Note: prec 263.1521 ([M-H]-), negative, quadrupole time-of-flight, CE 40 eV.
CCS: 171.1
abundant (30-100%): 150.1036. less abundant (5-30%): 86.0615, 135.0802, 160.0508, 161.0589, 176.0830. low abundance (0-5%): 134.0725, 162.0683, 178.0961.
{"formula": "C13H20N4O2", "fragments": "176.0830 C9H10N3O-; 160.0508 C8H6N3O-; 150.1036 C8H12N3-; 86.0615 C4H8NO-", "smiles": "CC(C)(C)c1ncc(NC(=O)N2CCOCC2)cn1"}
